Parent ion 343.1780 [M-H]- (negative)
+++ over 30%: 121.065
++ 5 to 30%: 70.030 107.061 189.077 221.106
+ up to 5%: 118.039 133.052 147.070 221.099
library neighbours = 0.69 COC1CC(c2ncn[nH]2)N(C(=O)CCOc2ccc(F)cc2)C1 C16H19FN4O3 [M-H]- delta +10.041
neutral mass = 344.1848
candidate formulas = C10H26ClFN8O2 (+0.4 ppm), C18H24N4O3 (+1.3 ppm), C10H25FN6O6 (+9.6 ppm); 44 CHNOPSFCl formulas within 10 ppm
formula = C18H24N4O3
precursor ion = C18H23N4O3-
fragments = 221.106 C10H13N4O2-; 189.077 C9H9N4O-; 121.065 C8H9O-; 107.061 C6H7N2-; 70.030 C3H4NO-
name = 3-(2,4-dimethylphenoxy)-1-[(2S,4R)-4-methoxy-2-(1H-1,2,4-triazol-5-yl)pyrrolidin-1-yl]propan-1-one
smiles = O(C)C1CC(c2ncn[nH]2)N(C(=O)CCOc2ccc(C)cc2C)C1
instrument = Bruker timsTOF Pro 2
collision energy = 40 eV
ccs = 197.0
